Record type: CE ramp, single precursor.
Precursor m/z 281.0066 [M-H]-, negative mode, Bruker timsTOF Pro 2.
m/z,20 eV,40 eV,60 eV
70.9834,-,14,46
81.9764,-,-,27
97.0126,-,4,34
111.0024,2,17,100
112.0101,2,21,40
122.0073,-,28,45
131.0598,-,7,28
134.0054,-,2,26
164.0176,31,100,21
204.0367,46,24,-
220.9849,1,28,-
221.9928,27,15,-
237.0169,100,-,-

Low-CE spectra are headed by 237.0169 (C10H9N2OS2-); high-CE spectra are headed by 111.0024 (C4H3N2S-).
Q: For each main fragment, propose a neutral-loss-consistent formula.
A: 237.0169 C10H9N2OS2-; 221.9928 C9H6N2OS2-; 220.9849 C9H5N2OS2-; 134.0054 C7H4NS-; 122.0073 C6H4NS-; 112.0101 C4H4N2S-; 111.0024 C4H3N2S-; 97.0126 C5H5S-
Q: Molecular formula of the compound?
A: C11H10N2O3S2
Q: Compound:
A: 2-{[(4-methylthiophen-3-yl)formamido]methyl}-1,3-thiazole-4-carboxylic acid
Q: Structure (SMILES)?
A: Cc1cscc1C(=O)NCc1nc(C(=O)O)cs1
